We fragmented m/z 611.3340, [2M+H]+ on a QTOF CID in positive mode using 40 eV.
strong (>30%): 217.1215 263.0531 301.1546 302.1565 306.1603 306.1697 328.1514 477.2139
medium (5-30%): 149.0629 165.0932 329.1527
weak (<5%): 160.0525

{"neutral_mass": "305.1627", "formula": "C17H23NO4", "precursor_ion": "C34H47N2O8+", "rdbe": "7", "groups": "amide, methoxy, benzene ring", "smiles": "COCC(=O)NCC1(c2ccc3c(c2)OCCO3)CCCC1"}
